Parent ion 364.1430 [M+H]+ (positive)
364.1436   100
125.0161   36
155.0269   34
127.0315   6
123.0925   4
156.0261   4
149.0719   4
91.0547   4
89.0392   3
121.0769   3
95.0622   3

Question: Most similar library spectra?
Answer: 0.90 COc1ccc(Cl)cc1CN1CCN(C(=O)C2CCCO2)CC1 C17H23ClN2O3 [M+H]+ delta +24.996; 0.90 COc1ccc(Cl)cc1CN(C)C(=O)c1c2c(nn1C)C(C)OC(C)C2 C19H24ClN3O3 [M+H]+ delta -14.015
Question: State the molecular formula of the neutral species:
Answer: C18H22ClN3O3
Question: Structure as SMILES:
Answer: COc1cccc(Cl)c1CNC(=O)c1c2c(nn1C)C(C)OC(C)C2
Question: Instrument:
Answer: Bruker timsTOF Pro 2
Question: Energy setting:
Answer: stepped 20/40/60 eV
Question: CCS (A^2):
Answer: 187.4
